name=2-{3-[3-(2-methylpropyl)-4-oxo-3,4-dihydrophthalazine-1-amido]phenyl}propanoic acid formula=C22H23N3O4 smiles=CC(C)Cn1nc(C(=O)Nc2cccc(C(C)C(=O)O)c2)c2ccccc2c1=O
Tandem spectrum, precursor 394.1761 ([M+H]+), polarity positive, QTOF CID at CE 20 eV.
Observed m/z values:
120.0810: 9.2; 229.0977: 100.0; 247.1079: 6.9; 292.1082: 2.1; 348.1715: 74.6; 376.1666: 3.3; 394.1763: 26.9
